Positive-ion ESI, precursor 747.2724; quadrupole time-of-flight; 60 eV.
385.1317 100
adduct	[2M+Na]+
formula	C17H22N4O3S
precursor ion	C34H44N8NaO6S2+
rdbe	9
